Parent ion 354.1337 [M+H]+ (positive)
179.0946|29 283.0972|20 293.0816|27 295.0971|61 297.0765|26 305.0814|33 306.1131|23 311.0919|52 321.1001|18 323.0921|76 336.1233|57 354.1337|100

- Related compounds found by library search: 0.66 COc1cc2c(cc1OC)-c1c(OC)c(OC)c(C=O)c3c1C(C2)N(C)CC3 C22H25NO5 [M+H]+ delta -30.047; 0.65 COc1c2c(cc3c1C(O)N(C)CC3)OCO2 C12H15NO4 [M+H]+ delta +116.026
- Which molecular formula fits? C20H19NO5
- Precursor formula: C20H20NO5+
- Determine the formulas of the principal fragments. 336.1233 C20H18NO4+, 323.0921 C19H15O5+, 311.0919 C18H15O5+, 305.0814 C19H13O4+, 297.0765 C17H13O5+, 295.0971 C18H15O4+, 293.0816 C18H13O4+, 179.0946 C10H13NO2+
- Ontology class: Indanones
- Exam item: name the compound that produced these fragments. Parfumine
- Proposed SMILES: c12cc(O)c(OC)cc1CCN(C)C21Cc2ccc3c(c2C1=O)OCO3
- Occurrence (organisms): Fumaria parviflora, Fumaria vaillantii, Fumaria densiflora, Fumaria capreolata, among others
- Instrument: Orbitrap ID-X
- Collision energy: 30% (normalized)
